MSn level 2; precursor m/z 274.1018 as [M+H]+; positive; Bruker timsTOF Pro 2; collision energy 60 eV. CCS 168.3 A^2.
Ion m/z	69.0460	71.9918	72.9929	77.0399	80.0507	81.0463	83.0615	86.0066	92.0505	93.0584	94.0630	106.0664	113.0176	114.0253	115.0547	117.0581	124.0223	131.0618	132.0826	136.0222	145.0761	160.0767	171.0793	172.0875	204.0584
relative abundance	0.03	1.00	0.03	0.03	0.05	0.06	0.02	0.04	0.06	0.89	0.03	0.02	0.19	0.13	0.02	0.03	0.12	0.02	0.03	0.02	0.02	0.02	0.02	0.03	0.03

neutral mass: 273.0936
precursor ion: C14H16N3OS+
fragments: 124.0223 C6H6NS+; 114.0253 C4H6N2S+; 113.0176 C4H5N2S+; 93.0584 C6H7N+; 92.0505 C6H6N+; 81.0463 C4H5N2+; 77.0399 C6H5+; 69.0460 C3H5N2+
diagnostic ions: 77.0399 = phenyl
formula: C14H15N3OS
rdbe: 9
groups: amide; benzene ring; imidazole
smiles: Cn1ccnc1Sc1ccc(NC(=O)C2CC2)cc1
